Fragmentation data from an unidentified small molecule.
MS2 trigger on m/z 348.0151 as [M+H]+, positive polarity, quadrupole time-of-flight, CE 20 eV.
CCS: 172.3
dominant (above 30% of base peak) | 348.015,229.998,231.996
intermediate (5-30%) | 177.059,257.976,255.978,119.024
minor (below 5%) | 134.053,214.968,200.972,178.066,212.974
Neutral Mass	347.0070
Formula	C15H11BrFN3O
Groups	amide; nitrile; benzene ring; aryl fluoride; aryl bromide
Smiles	N#Cc1ccc(C(=O)N2CCc3c(Br)ccc(F)c3C2)[nH]1
Name	5-(5-bromo-8-fluoro-1,2,3,4-tetrahydroisoquinoline-2-carbonyl)-1H-pyrrole-2-carbonitrile
